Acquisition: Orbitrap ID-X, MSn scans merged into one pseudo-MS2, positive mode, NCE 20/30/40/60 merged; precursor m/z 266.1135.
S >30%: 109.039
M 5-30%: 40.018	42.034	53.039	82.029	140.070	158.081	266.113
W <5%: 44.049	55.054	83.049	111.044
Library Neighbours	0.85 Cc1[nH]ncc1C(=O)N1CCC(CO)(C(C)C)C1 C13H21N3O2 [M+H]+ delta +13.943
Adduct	[M+H]+
Neutral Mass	265.1063
Candidate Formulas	C12H15N3O4 (-0.1 ppm), C12H21ClFNS (-1.9 ppm), C9H16FN3O5 (-4.4 ppm), C7H15F4N3O3 (+4.8 ppm); 6 CHNOPSFCl formulas within 5 ppm
Formula	C12H15N3O4
Fragments	158.081 C7H12NO3+; 140.070 C7H10NO2+; 111.044 C6H7O2+; 109.039 C5H5N2O+; 82.029 C4H4NO+; 53.039 C4H5+; 42.034 C2H4N+; 40.018 C2H2N+
Smiles	Cc1[nH]ncc1C(=O)N1CC2COCC2(C(=O)O)C1
